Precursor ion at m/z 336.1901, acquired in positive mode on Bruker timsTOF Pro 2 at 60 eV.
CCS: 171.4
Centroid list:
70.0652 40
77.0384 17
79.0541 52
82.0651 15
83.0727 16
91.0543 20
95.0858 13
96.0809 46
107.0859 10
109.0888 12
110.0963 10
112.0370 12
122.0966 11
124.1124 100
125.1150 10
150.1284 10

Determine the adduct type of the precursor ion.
[M+H]+
MolecularFormula:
C15H24F3N3O2
Elucidated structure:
CC(=O)N1CCCC1C1CCCN1C(C)C(=O)NCC(F)(F)F
